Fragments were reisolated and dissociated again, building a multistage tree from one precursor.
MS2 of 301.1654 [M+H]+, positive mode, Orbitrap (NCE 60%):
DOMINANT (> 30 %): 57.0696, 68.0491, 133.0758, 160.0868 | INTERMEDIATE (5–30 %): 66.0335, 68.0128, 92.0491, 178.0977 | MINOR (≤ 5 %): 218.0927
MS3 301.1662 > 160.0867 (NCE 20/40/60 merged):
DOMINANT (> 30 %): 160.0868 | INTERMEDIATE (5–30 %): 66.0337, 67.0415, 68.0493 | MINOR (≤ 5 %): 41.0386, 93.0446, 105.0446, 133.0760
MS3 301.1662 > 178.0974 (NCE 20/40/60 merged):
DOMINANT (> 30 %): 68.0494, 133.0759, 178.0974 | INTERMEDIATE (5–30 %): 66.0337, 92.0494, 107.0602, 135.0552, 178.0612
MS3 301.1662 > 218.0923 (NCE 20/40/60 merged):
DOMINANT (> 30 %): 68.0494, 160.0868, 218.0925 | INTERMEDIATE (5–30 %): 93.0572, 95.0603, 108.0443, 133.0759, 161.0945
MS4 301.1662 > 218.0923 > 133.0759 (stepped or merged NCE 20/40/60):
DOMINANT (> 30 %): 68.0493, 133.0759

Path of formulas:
C16H21N4O2+ -(C7H11NO2)-> C9H10N3+
C16H21N4O2+ -(C7H9NO)-> C9H12N3O+
formula	C16H20N4O2
smiles	Cc1cc(C(=O)Nc2cc(C(C)(C)C)no2)nc(C2CC2)n1
